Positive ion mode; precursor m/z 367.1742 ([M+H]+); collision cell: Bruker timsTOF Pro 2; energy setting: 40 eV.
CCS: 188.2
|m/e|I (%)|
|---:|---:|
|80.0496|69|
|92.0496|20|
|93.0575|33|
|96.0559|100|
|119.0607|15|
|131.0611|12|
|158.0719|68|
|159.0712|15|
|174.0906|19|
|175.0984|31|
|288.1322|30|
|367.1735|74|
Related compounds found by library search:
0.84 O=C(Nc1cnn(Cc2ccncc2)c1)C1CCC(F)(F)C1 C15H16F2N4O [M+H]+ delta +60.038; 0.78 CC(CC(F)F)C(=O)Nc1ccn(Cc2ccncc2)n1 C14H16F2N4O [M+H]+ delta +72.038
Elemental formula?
C18H21F3N4O
Fragment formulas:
175.0984 C9H11N4+; 96.0559 C4H6N3+; 80.0496 C5H6N+
Structural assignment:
O=C(CC1CCC(C(F)(F)F)CC1)Nc1cnn(Cc2ccncc2)c1
What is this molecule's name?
N-{1-[(pyridin-4-yl)methyl]-1H-pyrazol-4-yl}-2-[4-(trifluoromethyl)cyclohexyl]acetamide
